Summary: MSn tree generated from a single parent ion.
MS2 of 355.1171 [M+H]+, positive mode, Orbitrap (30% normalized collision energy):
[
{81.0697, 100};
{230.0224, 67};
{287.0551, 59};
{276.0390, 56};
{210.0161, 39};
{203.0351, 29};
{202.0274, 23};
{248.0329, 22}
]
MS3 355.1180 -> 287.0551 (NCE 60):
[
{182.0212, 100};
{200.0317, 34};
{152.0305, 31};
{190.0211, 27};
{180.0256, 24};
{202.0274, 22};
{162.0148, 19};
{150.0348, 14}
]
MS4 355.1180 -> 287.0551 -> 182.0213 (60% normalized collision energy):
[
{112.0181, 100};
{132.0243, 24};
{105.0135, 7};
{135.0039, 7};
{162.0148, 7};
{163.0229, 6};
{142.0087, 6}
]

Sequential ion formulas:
C16H15F4N4O+ -(C5H8)-> C11H7F4N4O+
Question: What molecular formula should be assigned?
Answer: C16H14F4N4O
Question: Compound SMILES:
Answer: CC1=CCN(C(=O)c2nnn(-c3ccc(F)cc3)c2C(F)(F)F)CC1
